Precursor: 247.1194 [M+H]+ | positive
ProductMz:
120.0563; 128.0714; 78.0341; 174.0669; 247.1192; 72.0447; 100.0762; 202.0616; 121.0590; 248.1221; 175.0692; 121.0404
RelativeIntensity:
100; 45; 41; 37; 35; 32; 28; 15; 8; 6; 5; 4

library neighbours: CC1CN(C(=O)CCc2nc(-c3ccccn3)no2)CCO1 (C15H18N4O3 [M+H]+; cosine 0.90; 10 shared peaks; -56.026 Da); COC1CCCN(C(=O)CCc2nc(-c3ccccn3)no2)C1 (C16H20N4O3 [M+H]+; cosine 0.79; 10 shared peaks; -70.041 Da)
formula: C12H14N4O2
name: N,N-dimethyl-3-[3-(pyridin-2-yl)-1,2,4-oxadiazol-5-yl]propanamide
smiles: CN(C)C(=O)CCc1nc(-c2ccccn2)no1
instrument: Bruker timsTOF Pro 2
collision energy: stepped 20/40/60 eV
ccs: 156.1
